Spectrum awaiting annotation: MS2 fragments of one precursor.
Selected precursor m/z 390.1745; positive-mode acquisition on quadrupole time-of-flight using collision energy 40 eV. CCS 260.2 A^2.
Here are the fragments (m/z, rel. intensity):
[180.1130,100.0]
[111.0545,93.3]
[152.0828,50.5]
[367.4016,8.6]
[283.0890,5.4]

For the [M+H]+ case the neutral comes to 390.1745 - 1.0073 = 389.1672 Da.
Elemental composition C19H21F2N5O2 (+2.3 ppm, RDBE 11), picked from 90 formulas within 10 ppm.
Observed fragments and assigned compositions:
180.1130 C9H14N3O+, loss of C10H8F2N2O
111.0545 C5H7N2O+, loss of C14H15F2N3O
The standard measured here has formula C19H21F2N5O2 and structure COc1cc(N2CCN(C3CCN(c4c(F)cccc4F)C3=O)CC2)ncn1.
